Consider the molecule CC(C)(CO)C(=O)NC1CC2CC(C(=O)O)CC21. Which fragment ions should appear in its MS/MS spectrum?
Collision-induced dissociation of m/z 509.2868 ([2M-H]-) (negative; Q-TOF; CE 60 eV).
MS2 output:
86.0613 (34, C4H8NO-), 112.0766 (178, C6H10NO-), 180.1401 (322, C11H18NO-), 206.1189 (85, C12H16NO2-), 224.1295 (999, C12H18NO3-), 236.1287 (32, C13H18NO3-), 254.1406 (255, C13H20NO4-)
CCS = 226.0
